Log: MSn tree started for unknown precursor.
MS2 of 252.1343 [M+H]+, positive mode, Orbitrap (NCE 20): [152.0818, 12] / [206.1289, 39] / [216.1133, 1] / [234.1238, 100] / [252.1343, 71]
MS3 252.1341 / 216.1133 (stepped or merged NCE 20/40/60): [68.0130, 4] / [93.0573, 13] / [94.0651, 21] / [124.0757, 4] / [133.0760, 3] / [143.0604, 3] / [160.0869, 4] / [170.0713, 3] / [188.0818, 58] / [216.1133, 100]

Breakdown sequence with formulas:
C12H18N3O3+, minus H4O2 gives C12H14N3O+
1. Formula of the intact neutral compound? C12H17N3O3
2. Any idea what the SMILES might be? CCn1ccnc(N2CCC(C(=O)O)CC2)c1=O
